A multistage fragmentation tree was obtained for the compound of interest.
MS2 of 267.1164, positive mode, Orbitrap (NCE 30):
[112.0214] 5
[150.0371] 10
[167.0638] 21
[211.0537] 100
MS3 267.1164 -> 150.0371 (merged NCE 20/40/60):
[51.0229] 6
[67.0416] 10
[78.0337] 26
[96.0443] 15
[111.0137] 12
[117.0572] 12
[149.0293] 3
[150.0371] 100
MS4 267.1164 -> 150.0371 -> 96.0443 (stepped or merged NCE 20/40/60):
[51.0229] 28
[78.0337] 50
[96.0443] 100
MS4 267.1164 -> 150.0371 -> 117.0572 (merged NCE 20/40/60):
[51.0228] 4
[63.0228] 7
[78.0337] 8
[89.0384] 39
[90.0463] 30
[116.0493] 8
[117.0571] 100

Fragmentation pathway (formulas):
C13H19N2O2S+ -(C5H11NO2)-> C8H8NS+ -(HS)-> C8H7N+
Question: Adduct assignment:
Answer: [M+H]+
Question: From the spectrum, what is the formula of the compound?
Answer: C13H18N2O2S
Question: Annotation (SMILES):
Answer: CC(C)(C)OC(=O)N1CC(Sc2ccccn2)C1
Question: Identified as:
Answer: TERT-BUTYL 3-(PYRIDIN-2-YLTHIO)AZETIDINE-1-CARBOXYLATE
